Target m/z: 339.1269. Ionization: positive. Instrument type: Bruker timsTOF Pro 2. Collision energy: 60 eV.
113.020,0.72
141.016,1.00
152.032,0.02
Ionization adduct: [M+H]+. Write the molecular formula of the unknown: C15H16F2N4O3. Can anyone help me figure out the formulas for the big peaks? 141.016 C7H3F2O+; 113.020 C6H3F2+. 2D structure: Cc1noc(C(C)N(C)C(=O)CNC(=O)c2cc(F)cc(F)c2)n1.
